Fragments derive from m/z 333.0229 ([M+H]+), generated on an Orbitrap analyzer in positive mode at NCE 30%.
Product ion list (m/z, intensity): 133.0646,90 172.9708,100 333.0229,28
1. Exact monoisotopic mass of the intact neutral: 332.0160
2. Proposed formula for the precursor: C15H14BrN2O2+
3. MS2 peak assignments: 172.9708 C5H6BrN2+, 133.0646 C9H9O+
4. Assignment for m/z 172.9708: C5H6BrN2+
5. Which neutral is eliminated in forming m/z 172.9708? C10H8O2
6. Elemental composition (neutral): C15H13BrN2O2
7. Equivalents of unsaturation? 10
8. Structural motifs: amide, benzene ring, pyridine, aryl bromide
9. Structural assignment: N(C(=O)Cc1ccc2c(c1)CCO2)c1ccc(Br)cn1
